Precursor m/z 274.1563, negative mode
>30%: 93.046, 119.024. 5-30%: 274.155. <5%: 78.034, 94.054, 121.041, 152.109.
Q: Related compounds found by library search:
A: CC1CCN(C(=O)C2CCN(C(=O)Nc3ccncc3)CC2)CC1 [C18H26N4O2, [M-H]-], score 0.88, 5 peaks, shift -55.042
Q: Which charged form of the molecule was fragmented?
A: [M-H]-
Q: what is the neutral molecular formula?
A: C15H21N3O2
Q: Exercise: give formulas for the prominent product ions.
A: 152.109 C9H14NO-; 121.041 C6H5N2O-; 119.024 C6H3N2O-; 93.046 C5H5N2-
Q: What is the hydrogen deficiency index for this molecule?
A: 7
Q: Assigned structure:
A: O=C(Nc1cccnc1)N1CCCC1C1CCOCC1
Q: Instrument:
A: Bruker timsTOF Pro 2
Q: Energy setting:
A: 40 eV
Q: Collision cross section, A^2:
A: 169.5
